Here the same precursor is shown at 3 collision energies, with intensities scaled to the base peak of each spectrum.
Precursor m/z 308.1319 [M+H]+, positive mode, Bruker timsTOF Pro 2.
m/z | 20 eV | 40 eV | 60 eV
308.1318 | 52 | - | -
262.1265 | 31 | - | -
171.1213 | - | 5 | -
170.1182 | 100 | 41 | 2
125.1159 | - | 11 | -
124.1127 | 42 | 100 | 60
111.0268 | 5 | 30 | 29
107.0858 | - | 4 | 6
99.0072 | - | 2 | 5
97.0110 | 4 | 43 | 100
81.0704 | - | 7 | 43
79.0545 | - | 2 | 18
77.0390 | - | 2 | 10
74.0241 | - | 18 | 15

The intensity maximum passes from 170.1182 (C9H16NO2+) at low energy to 97.0110 (C5H5S+) at high energy.
Question: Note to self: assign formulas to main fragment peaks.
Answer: 262.1265 C15H20NOS+; 170.1182 C9H16NO2+; 124.1127 C8H14N+; 111.0268 C6H7S+; 97.0110 C5H5S+; 81.0704 C6H9+; 79.0545 C6H7+; 77.0390 C6H5+
Question: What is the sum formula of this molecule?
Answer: C16H21NO3S
Question: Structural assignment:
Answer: O=C(O)C1CC2CCCCC2N1C(=O)CCc1ccsc1
